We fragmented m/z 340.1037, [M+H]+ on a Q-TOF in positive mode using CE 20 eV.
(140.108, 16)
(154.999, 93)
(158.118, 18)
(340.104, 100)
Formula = C16H21NO3S2
Fragments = 158.118 C8H16NO2+; 154.999 C7H7S2+; 140.108 C8H14NO+
Rdbe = 7
Smiles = O=C(O)CCC1CCCN(C(=O)C2SCCc3sccc32)C1
